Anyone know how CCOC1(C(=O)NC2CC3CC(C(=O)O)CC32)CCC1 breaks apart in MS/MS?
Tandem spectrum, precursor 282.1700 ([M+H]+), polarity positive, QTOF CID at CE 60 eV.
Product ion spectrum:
strong (>30%): 77.0388 91.0545
medium (5-30%): 93.0702 98.0602 71.0491
weak (<5%): 70.0654 79.0546
